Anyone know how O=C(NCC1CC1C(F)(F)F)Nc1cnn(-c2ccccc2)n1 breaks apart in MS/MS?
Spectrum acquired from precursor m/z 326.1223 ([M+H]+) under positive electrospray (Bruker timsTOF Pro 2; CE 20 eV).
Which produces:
+++, > 30 %: m/z 140.069 [C5H9F3N+] 306.117 [C14H14F2N5O+] 326.123 [C14H15F3N5O+]
++, 5–30 %: m/z 100.056 [C5H7FN+] 103.036 [C5H5F2+] 120.062 [C5H8F2N+] 123.042 [C5H6F3+] 187.062 [C9H7N4O+] 204.089 [C9H10N5O+]
+, ≤ 5 %: m/z 161.083 216.089 [C10H10N5O+] 283.117 309.097 [C14H12F3N4O+]
